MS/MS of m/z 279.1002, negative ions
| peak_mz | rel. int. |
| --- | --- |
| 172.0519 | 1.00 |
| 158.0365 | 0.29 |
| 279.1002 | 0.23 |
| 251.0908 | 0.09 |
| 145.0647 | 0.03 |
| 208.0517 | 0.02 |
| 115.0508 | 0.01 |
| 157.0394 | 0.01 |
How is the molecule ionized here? [M-H]-. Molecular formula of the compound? C14H12N6O. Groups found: amide, benzene ring, pyridine. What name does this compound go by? N-[3-(5-methyl-1H-1,2,3,4-tetrazol-1-yl)phenyl]pyridine-2-carboxamide. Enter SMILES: Cc1nnnn1-c1cccc(NC(=O)c2ccccn2)c1. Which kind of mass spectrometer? Bruker timsTOF Pro 2. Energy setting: stepped 20/40/60 eV. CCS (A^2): 167.4.
